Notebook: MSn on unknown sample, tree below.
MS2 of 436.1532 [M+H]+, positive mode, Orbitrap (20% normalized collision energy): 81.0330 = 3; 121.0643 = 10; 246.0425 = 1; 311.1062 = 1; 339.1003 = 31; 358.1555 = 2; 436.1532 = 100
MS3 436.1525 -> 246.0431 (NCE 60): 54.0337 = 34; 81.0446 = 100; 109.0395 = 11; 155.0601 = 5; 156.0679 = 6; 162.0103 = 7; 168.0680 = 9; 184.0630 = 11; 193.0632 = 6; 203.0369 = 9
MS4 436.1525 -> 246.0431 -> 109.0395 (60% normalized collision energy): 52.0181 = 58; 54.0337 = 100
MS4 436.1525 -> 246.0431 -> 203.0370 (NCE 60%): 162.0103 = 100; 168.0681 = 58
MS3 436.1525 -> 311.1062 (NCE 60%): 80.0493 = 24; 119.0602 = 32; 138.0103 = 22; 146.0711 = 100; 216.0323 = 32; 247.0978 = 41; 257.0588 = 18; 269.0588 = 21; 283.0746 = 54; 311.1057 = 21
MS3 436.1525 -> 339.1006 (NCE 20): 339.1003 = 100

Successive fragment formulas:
C23H23ClN5O2+ -(C6H7NO2)-> C17H16ClN4+
C23H23ClN5O2+ -(C5H7NO)-> C18H16ClN4O+
{"formula": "C23H22ClN5O2", "name": "1-[2-(2-CHLOROPHENYL)PYRAZOLO[1,5-A]PYRAZIN-4-YL]-N-[(FURAN-2-YL)METHYL]PIPERIDINE-3-CARBOXAMIDE", "smiles": "O=C(NCc1ccco1)C1CCCN(c2nccn3nc(-c4ccccc4Cl)cc23)C1"}
